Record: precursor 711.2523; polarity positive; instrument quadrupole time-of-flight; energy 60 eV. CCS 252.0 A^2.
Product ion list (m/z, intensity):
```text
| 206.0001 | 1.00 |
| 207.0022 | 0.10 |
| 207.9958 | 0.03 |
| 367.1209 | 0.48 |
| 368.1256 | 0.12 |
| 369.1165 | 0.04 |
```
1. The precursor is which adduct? [2M+Na]+
2. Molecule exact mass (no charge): 344.1307
3. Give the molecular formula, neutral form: C17H20N4O2S
4. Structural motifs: amide, urea, benzene ring, thiazole
5. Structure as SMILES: c1(C(N)=O)csc(CNC(=O)N2Cc3ccccc3CC2CC)n1
